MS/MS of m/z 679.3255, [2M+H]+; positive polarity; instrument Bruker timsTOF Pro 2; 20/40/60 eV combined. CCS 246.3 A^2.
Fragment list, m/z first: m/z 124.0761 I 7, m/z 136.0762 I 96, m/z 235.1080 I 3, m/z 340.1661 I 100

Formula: C19H21N3O3
Smiles: C1(C(=O)NCc2c(C)cc(C)[nH]c2=O)CC(=O)N(c2ccccc2)C1
Name: N-[(4,6-dimethyl-2-oxo-1,2-dihydropyridin-3-yl)methyl]-5-oxo-1-phenylpyrrolidine-3-carboxamide
